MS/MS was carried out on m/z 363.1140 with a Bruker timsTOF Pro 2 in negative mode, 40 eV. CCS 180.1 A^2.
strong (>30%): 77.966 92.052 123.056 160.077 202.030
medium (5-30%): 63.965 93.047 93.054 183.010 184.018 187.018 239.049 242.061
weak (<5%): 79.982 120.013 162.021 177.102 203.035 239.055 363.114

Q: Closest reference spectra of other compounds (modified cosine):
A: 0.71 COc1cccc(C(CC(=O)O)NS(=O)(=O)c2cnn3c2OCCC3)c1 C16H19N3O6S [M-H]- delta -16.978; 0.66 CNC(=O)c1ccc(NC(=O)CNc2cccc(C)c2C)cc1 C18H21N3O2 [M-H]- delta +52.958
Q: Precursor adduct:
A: [M-H]-
Q: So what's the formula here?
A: C16H20N4O4S
Q: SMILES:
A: CC(C)(NS(=O)(=O)c1cnn2c1OCCC2)C(=O)Nc1ccccc1
Q: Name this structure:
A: 2-methyl-N-phenyl-2-{5H,6H,7H-pyrazolo[3,2-b][1,3]oxazine-3-sulfonamido}propanamide
